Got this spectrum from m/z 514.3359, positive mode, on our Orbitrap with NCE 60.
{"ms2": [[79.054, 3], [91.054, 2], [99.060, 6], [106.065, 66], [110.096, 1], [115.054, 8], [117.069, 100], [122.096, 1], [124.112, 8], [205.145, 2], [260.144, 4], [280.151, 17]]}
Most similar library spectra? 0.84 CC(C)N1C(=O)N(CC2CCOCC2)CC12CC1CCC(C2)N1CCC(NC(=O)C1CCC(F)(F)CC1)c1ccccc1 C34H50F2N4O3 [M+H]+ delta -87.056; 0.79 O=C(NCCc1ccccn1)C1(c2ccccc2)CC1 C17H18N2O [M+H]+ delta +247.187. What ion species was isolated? [M+H]+. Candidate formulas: C29H41F2N5O (+1.4 ppm), C29H44FN5S (-3.0 ppm), C30H50Cl2FN (-3.5 ppm), C25H48N5O2PS (+3.9 ppm), C25H50Cl2FN3O2 (+4.3 ppm); 47 CHNOPSFCl formulas within 5 ppm. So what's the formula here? C29H41F2N5O. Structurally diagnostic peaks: 91.054 = benzyl/tropylium. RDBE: 11. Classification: Alkaloids and derivatives > Tropane alkaloids. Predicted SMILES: C1CC2CC(n3c(C)nnc3C(C)C)CC1N2CCC(NC(=O)C1CCC(F)(F)CC1)c1ccccc1. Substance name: Maraviroc.
